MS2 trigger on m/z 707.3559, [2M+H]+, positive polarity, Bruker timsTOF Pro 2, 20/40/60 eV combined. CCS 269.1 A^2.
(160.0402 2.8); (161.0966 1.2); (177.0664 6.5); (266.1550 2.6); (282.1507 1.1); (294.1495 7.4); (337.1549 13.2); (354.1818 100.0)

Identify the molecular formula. C20H23N3O3
Parent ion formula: C40H47N6O6+
Predicted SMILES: COc1ccc(C2CCN(C(=O)c3ccc(CNC(N)=O)cc3)C2)cc1
